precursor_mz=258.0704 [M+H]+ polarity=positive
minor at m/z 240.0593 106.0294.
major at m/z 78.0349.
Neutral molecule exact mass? 257.0623. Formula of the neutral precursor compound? C13H11N3OS. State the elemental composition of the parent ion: C13H12N3OS+. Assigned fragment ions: 240.0593 C13H10N3S+; 78.0349 C5H4N+. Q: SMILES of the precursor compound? Cc1sc(NC(=O)c2ccccn2)c(C#N)c1C. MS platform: Bruker timsTOF Pro 2. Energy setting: 40 eV. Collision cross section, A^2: 160.8.
